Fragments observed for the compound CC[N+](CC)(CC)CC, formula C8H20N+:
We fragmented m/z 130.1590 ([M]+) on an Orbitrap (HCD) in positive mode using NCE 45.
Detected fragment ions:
dominant, above 30% of base peak: 86.096
intermediate, 5-30%: 100.112 130.159
minor, below 5%: 58.065
